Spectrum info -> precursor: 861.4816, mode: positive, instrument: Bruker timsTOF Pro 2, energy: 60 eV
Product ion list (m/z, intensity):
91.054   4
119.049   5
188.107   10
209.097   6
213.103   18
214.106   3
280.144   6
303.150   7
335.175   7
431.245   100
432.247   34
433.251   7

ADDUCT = [2M+H]+
NEUTRAL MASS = 430.2369
FORMULA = C26H30N4O2
FRAGMENTS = 431.245 C26H31N4O2+, 335.175 C21H23N2O2+, 303.150 C20H19N2O+, 280.144 C17H18N3O+, 213.103 C13H13N2O+, 188.107 C12H14NO+, 119.049 C8H7O+, 91.054 C7H7+
SMILES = Cc1cc(C)n(Cc2cccc(C(=O)N3CC4OCCN(Cc5ccccc5)C4C3)c2)n1
